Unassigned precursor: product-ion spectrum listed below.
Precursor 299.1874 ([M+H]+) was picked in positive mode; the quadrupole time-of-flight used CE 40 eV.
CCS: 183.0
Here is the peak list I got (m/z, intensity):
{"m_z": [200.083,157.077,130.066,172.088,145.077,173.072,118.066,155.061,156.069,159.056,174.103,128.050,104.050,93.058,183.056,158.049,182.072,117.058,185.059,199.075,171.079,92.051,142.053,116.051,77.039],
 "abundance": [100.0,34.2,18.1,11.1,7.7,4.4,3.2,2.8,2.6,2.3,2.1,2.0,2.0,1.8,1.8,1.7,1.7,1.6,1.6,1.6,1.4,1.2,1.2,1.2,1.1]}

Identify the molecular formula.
C17H22N4O
Which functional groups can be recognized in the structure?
urea, benzene ring, pyrazole
Resolved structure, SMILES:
N(C(=O)NCC1(C)CCC1)c1cnn(-c2ccccc2)c1C
Exam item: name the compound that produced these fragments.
1-(5-methyl-1-phenyl-1H-pyrazol-4-yl)-3-[(1-methylcyclobutyl)methyl]urea
